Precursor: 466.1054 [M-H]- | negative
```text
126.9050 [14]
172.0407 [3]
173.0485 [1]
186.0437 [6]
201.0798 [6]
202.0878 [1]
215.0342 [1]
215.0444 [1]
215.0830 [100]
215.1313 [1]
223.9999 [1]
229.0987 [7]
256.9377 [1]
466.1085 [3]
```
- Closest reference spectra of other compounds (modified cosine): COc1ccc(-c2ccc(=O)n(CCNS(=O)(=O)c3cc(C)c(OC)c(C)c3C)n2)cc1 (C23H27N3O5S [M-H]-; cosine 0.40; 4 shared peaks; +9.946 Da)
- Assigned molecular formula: C21H20F3N3O4S
- What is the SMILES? CCOc1ccc(-c2ccc(=O)n(CCNS(=O)(=O)c3ccccc3C(F)(F)F)n2)cc1
- Instrument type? Orbitrap ID-X
- CE: NCE 30%
